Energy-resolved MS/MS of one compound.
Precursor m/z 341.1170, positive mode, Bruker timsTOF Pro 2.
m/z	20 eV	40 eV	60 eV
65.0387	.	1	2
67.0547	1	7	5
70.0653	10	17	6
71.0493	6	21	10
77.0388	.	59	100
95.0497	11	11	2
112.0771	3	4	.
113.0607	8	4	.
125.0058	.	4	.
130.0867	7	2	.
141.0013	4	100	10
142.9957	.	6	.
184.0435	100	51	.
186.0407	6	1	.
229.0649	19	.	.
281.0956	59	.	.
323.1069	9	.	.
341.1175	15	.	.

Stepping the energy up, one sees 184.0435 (C8H10NO2S+) lose its lead to 77.0388 (C6H5+).
Question: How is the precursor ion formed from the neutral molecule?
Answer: [M+H]+
Question: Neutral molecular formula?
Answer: C15H20N2O5S
Question: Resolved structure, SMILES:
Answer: CC(NS(=O)(=O)c1ccccc1)C(=O)NC(CC(=O)O)C1CC1
Question: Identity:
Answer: 3-(2-benzenesulfonamidopropanamido)-3-cyclopropylpropanoic acid
